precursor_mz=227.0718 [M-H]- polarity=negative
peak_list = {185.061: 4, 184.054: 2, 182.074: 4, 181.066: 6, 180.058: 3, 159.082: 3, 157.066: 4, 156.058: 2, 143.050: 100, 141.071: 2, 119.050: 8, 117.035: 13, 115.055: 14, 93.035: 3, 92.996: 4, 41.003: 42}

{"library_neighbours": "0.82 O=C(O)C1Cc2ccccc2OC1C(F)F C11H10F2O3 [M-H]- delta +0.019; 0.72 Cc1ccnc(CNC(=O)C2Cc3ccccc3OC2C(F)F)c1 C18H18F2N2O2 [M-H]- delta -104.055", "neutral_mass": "228.0786", "candidate_formulas": "C7H12N6OS (-1.1 ppm), C5H14FN4O3P (+1.4 ppm), C14H12O3 (+1.9 ppm), C8H18Cl2N2O (-2.4 ppm); 10 CHNOPSFCl formulas within 5 ppm", "formula": "C14H12O3", "fragments": "182.074 C13H10O-; 181.066 C13H9O-; 119.050 C8H7O-; 117.035 C8H5O-; 93.035 C6H5O-", "rdbe": "9", "class": "Stilbenes", "np_class": "Shikimates and Phenylpropanoids > Stilbenoids", "smiles": "Oc1ccc(C=Cc2cc(O)cc(O)c2)cc1", "name": "resveratrol", "reported_from": "Vitis vinifera, Gnetum gnemon, Arachis hypogaea and others", "instrument": "Orbitrap ID-X", "collision_energy": "NCE 60"}
